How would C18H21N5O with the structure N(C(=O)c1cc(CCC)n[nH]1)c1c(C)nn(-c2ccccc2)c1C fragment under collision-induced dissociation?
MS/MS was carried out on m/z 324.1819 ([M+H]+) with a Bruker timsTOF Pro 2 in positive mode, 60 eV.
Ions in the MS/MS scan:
Tall (over 30%) at m/z 137.0715 [C7H9N2O+].
Medium (5 to 30%) at m/z 144.0809	130.0654	118.0654	108.0321	95.0606 [C5H7N2+]	80.0371 [C4H4N2+]	77.0386 [C6H5+].
